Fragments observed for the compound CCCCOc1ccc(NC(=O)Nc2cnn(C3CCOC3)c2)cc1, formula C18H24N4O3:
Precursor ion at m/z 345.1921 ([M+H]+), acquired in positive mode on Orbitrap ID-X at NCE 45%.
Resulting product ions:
```text
• [41.0385,0.10] C3H5+
• [43.0541,0.10] C3H7+
• [57.0445,0.12]
• [71.0489,1.00] C4H7O+
• [84.0554,0.65] C3H6N3+
• [108.0440,0.07] C6H6NO+
• [110.0347,0.51] C4H4N3O+
• [110.0598,0.41] C6H8NO+
• [119.0603,0.04] C7H7N2+
• [124.0867,0.06] C6H10N3+
• [136.0868,0.04] C7H10N3+
• [150.0659,0.11] C7H8N3O+
• [152.0450,0.05] C6H6N3O2+
• [153.0346,0.05]
• [154.0974,0.22] C7H12N3O+
• [162.0661,0.06] C8H8N3O+
• [166.1225,0.63] C10H16NO+
• [180.0767,0.94] C8H10N3O2+
• [219.0879,0.08] C10H11N4O2+
• [275.1505,0.15] C14H19N4O2+
```
